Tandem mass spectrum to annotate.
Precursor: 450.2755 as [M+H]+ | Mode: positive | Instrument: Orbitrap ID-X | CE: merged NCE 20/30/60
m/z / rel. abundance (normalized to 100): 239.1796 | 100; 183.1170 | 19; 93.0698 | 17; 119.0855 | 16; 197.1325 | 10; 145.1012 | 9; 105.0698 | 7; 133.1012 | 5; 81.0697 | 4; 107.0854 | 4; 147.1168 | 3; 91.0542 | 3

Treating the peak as [M+H]+ leaves a neutral of 450.2755 - 1.0073 = 449.2682 Da.
Elemental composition C27H35N3O3 (+0.8 ppm, RDBE 12), picked from 37 formulas within 5 ppm.
So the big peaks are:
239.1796 C18H23+, loss of C9H13N3O3
197.1325 C15H17+, loss of C12H19N3O3
183.1170 C14H15+, loss of C13H21N3O3
145.1012 C11H13+, loss of C16H23N3O3
133.1012 C10H13+, loss of C17H23N3O3
119.0855 C9H11+, loss of C18H25N3O3
105.0698 C8H9+, loss of C19H27N3O3
93.0698 C7H9+, loss of C20H27N3O3
81.0697 C6H9+, loss of C21H27N3O3
Fragmentation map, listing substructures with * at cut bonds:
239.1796 *C12CC3CC(C1)CC(c1ccc(C)c(C)c1)(C3)C2
133.1012 *C12CC3CC(C1)CC(*)(C3)C2
105.0698 *c1ccc(C)c(C)c1
Identified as Cc1ccc(C23CC4CC(CC(C(=O)N5CCC6(CC5)NC(=O)N(C)C6=O)(C4)C2)C3)cc1C (molecular formula C27H35N3O3).
